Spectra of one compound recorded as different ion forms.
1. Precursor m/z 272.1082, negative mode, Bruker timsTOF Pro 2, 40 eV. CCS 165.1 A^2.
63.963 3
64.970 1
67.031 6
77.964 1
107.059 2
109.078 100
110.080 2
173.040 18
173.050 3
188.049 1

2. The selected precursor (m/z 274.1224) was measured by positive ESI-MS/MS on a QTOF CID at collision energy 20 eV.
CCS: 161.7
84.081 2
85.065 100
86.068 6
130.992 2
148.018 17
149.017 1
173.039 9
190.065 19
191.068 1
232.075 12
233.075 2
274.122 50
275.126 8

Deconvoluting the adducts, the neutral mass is 273.1155 from 272.1082 as [M-H]-; 273.1151 from 274.1224 as [M+H]+.
Question: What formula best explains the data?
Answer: C11H19N3O3S
Question: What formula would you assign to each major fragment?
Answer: from the [M+H]+ precursor, 232.075 C8H14N3O3S+; 190.065 C6H12N3O2S+; 173.039 C6H9N2O2S+; 85.065 C5H9O+
Question: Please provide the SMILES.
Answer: S(=O)(=O)(NC1(C)CCOC1)c1cnn(C(C)C)c1
Question: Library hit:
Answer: N-(3-methyloxolan-3-yl)-1-(propan-2-yl)-1H-pyrazole-4-sulfonamide
